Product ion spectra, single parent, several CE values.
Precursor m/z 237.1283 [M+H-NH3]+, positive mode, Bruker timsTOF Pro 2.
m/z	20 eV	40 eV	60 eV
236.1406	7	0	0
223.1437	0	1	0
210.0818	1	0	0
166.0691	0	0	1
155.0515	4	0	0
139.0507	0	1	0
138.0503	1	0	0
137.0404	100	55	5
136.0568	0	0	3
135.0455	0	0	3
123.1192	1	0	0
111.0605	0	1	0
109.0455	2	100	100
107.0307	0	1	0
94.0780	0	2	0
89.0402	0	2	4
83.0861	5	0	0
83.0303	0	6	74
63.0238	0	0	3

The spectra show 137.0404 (C8H6FO+) as the strongest signal at low energy, with 109.0455 (C7H6F+) taking its place at high energy.
- So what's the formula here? C14H20FNO2
- Structural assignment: CCCC(C)(CO)NC(=O)c1ccc(F)cc1C
